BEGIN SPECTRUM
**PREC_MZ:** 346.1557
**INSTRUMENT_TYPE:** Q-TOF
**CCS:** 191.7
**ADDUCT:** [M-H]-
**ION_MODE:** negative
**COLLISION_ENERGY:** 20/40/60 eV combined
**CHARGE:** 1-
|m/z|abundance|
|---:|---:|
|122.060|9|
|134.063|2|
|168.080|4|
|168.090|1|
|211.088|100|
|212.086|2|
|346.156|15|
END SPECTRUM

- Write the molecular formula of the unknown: C21H21N3O2
- How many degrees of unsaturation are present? 13
- What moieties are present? amide, benzene ring, pyridine
- What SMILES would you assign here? Cc1cc(C)c(CNC(=O)c2cc(C3CC3)nc3ccccc23)c(=O)[nH]1
